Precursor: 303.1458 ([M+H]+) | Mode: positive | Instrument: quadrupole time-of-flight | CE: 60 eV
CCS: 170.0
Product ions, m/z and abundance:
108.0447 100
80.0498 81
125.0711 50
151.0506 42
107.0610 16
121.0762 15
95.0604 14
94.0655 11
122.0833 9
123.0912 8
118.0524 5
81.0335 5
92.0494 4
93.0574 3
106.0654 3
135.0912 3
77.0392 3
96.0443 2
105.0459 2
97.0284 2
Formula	C15H18N4O3
Smiles	Cc1ccc(O)c(NC(=O)C2CCOC2c2ccnn2C)n1
